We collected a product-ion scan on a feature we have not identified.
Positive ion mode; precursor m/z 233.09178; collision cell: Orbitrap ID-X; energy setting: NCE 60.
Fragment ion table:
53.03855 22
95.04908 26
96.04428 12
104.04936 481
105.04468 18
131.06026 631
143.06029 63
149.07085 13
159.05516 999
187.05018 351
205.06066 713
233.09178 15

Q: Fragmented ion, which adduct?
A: [M+H]+
Q: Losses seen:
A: C2H4 (ethylene) to 205.06066
Q: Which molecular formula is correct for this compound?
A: C12H12N2O3
Q: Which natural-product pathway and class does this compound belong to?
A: Alkaloids / Nicotinic acid alkaloids
Q: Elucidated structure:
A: CCn1cc(C(=O)O)c(=O)c2ccc(C)nc21
Q: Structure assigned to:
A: nalidixic acid
Q: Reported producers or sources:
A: Phaseolus vulgaris
